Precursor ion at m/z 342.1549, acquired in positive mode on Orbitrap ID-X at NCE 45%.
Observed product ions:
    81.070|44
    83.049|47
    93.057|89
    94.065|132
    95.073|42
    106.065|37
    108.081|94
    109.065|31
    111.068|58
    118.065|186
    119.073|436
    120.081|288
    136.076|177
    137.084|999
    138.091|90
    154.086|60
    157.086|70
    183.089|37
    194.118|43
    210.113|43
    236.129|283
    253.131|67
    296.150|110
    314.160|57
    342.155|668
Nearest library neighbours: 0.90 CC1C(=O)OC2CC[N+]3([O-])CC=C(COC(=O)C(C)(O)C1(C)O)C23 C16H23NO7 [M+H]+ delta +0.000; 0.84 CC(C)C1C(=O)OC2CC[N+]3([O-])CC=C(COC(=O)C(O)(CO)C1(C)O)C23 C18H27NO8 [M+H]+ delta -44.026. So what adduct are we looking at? [M+H]+. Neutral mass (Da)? 341.1475. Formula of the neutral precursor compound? C16H23NO7. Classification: Pyrrolizines. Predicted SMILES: CC1C(=O)OCC2=CC[N+]3([O-])CCC(OC(=O)C(C)(O)C1(C)O)C23.
